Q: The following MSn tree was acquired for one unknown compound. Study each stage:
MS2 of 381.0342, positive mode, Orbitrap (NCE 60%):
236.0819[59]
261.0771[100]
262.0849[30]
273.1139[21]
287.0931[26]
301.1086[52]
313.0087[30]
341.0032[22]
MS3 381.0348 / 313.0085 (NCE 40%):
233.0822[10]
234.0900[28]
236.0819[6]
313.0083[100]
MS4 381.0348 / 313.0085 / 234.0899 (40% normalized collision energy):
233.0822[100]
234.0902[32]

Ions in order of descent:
C18H14BrN4O+, minus C4H4O gives C14H10BrN4+, minus Br gives C14H10N4+
Question: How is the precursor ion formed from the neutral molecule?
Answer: [M+H]+
Question: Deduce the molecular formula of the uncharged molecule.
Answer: C18H13BrN4O
Question: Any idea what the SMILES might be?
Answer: CC#CC(=O)Nc1ccc2ncnc(Nc3cccc(Br)c3)c2c1
